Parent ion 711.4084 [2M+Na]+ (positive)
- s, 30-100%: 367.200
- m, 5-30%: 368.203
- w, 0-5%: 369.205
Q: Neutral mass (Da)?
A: 344.2100
Q: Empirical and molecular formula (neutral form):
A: C20H28N2O3
Q: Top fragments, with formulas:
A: 367.200 C20H28N2NaO3+
Q: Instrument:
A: Bruker timsTOF Pro 2
Q: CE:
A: 40 eV
Q: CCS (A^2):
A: 270.2
